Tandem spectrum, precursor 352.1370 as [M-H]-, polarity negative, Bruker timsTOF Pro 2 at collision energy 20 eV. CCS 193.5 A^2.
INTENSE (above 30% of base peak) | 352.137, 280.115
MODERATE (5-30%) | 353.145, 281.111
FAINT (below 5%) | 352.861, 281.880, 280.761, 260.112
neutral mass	353.1439
candidate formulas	C18H21F2NO4 (+1.2 ppm), C15H25F2NO4S (-8.4 ppm), C13H28ClN5S2 (-9.0 ppm); 58 CHNOPSFCl formulas within 10 ppm
formula	C18H21F2NO4
smiles	O=C(O)CCN(CC1CCCO1)C(=O)C1CC1c1c(F)cccc1F
